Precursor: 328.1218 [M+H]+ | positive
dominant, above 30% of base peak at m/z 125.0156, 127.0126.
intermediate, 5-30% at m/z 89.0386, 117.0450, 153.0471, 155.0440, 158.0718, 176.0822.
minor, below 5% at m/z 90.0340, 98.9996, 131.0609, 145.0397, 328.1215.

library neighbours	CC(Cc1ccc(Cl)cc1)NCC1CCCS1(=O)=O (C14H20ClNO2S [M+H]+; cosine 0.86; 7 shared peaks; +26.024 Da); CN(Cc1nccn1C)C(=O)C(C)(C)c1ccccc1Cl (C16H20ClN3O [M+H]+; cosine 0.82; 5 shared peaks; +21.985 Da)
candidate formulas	C13H15F2N5O3 (+0.7 ppm), C18H18ClN3O (+2.1 ppm), C17H23Cl2NO (-3.5 ppm), C13H24ClFNO3P (-6.5 ppm), C11H14F5N5O (+8.2 ppm); 48 CHNOPSFCl formulas within 10 ppm
formula	C18H18ClN3O
name	N-[1-(4-chlorophenyl)propan-2-yl]-5-cyano-N,6-dimethylpyridine-2-carboxamide
smiles	Cc1nc(C(=O)N(C)C(C)Cc2ccc(Cl)cc2)ccc1C#N
instrument	Bruker timsTOF Pro 2
collision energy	20/40/60 eV combined
ccs	171.2
